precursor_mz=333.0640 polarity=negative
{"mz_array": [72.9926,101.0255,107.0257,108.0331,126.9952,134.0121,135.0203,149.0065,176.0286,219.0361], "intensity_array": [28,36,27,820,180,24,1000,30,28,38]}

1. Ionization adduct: [M-H]-
2. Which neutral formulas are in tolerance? C16H15ClN2O4 (-2.3 ppm), C8H17Cl2FN6O3 (-3.1 ppm), C12H22ClF2O2PS (-6.6 ppm), C12H19ClN4OS2 (+7.2 ppm); 98 CHNOPSFCl formulas within 10 ppm
3. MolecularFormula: C16H15ClN2O4
4. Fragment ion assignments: 135.0203 C6H3N2O2-; 126.9952 C6H4ClO-; 108.0331 C5H4N2O-
5. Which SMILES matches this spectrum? O=C(Nc1ccc(Oc2ccc(Cl)cc2)nc1)C1COCCO1
6. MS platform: Bruker timsTOF Pro 2
7. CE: 60 eV
8. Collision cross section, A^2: 185.4
